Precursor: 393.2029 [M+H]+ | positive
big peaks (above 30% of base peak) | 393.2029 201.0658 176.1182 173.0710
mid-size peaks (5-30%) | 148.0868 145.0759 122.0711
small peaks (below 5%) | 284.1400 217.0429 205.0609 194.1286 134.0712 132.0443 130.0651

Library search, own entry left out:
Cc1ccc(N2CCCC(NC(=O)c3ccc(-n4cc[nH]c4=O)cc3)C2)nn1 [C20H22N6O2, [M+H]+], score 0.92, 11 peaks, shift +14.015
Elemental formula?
C21H24N6O2
Any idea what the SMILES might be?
Cc1ccc(N2CCCC(NC(=O)c3ccc(-n4c(C)c[nH]c4=O)cc3)C2)nn1
Instrument:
Orbitrap ID-X
CE:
stepped or merged NCE 20/45/60
